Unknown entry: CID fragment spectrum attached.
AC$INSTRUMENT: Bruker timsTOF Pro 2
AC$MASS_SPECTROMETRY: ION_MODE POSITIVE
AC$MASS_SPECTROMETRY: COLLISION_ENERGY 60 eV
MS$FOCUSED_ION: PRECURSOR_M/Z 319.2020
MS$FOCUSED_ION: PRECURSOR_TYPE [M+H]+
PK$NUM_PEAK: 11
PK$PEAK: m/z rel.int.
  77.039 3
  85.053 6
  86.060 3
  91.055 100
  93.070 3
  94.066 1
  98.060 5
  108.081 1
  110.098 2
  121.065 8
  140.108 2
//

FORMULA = C18H26N2O3
SMILES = COc1ccccc1CN(C)C(=O)CN1CCOCC1C1CC1
